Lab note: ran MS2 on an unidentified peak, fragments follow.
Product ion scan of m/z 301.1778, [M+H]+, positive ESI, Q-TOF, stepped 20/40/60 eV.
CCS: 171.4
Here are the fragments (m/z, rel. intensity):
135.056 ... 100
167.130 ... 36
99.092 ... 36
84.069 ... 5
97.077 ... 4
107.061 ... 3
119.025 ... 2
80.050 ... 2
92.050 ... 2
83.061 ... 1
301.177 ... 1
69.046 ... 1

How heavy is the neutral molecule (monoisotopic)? 300.1699
Best-matching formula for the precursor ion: C15H21N6O+
Which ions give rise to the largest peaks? 167.130 C8H15N4+; 135.056 C7H7N2O+; 99.092 C5H11N2+; 97.077 C5H9N2+; 84.069 C4H8N2+
Fragment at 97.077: C5H9N2+
Fragment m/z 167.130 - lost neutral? C7H6N2O
Which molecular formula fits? C15H20N6O
Index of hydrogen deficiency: 9
Substructure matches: tertiary amine; urea; pyridine; piperazine; imidazole
Best-matching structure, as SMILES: Cc1cncc(NC(=O)N2CCN(C)C(c3ncc[nH]3)C2)c1
